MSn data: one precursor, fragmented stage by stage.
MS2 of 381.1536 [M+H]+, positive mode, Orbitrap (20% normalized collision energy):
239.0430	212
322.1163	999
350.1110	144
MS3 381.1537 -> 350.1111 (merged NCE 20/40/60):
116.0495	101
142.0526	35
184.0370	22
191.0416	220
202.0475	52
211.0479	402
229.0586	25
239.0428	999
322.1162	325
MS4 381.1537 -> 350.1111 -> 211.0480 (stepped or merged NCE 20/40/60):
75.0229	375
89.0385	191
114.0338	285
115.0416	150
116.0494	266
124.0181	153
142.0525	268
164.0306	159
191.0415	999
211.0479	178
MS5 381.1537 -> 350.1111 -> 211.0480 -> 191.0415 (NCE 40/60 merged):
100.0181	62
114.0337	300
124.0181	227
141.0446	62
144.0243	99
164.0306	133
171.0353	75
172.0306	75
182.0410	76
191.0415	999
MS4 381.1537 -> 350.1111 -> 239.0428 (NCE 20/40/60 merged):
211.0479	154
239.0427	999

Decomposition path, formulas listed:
C18H20F3N4O2+ -(CH5N)-> C17H15F3N3O2+ -(C7H9NO2)-> C10H6F3N2+ -(FH)-> C10H5F2N2+
C18H20F3N4O2+ -(CH5N)-> C17H15F3N3O2+ -(C6H9NO)-> C11H6F3N2O+
FORMULA: C18H19F3N4O2
SMILES: c1cc(C(F)(F)F)n(-c2cccc(C(=O)NC3(C(=O)NC)CCCC3)c2)n1
